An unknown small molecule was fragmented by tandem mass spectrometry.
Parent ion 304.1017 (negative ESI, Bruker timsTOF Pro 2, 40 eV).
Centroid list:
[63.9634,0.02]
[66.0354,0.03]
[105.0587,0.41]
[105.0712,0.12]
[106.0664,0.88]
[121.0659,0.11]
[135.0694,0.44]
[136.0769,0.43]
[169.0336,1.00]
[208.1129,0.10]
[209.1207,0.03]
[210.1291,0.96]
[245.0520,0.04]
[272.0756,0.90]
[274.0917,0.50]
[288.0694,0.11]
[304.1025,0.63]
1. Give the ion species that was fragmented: [M-H]-
2. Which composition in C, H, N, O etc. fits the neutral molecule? C16H19NO3S
3. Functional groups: alcohol, aniline nitrogen, sulfonamide, benzene ring
4. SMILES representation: c1cc(CC)cc(S(=O)(=O)Nc2cccc(CCO)c2)c1
